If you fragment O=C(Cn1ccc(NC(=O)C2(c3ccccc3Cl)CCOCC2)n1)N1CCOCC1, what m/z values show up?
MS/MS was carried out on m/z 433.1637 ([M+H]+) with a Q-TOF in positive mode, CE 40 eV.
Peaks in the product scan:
+++ >30%: 125.0158 [C7H6Cl+]; 195.0580 [C11H12ClO+]; 151.0317 [C9H8Cl+]; 177.0474 [C11H10Cl+]; 211.1199; 165.0474 [C10H10Cl+]; 139.0317 [C8H8Cl+]. ++ 5-30%: 142.0784 [C11H10+]; 221.1040 [C10H13N4O2+]; 96.0560 [C4H6N3+]; 141.0706 [C11H9+]; 130.0783 [C10H10+]; 129.0704 [C10H9+]; 138.9949; 167.0263 [C9H8ClO+]. + <5%: 100.0759 [C5H10NO+].
